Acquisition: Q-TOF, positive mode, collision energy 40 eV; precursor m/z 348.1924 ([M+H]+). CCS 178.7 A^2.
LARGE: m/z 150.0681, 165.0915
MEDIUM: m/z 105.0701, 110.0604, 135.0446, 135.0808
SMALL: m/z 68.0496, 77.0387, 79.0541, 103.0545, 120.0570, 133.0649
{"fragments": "165.0915 C10H13O2+, 150.0681 C7H8N3O+, 135.0808 C9H11O+, 135.0446 C8H7O2+, 105.0701 C8H9+", "diagnostic_ions": "77.0387 = phenyl", "formula": "C18H25N3O4", "rdbe": "8", "smiles": "COc1ccc(OC)c(C(C)NC(=O)N(C)Cc2c(C)noc2C)c1"}
